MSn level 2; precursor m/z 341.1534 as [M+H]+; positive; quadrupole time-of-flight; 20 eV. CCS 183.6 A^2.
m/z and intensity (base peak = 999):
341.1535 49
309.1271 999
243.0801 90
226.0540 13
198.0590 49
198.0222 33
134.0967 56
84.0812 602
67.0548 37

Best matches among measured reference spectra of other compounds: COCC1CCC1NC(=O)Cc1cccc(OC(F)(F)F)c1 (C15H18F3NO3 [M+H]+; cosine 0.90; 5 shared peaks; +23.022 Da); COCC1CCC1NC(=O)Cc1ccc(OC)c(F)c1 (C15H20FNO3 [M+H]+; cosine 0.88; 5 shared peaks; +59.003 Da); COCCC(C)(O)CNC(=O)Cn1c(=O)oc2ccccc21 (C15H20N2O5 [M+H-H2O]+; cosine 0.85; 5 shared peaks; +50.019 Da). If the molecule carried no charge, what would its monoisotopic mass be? 340.1457. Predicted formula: C16H24N2O4S. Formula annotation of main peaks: 309.1271 C15H21N2O3S+, 243.0801 C10H15N2O3S+, 198.0590 C9H12NO2S+, 198.0222 C8H8NO3S+, 134.0967 C9H12N+, 84.0812 C5H10N+, 67.0548 C5H7+. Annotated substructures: amide; methoxy; sulfonamide; benzene ring. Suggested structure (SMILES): COCC1CCC1NC(=O)Cc1ccc(S(=O)(=O)N(C)C)cc1.
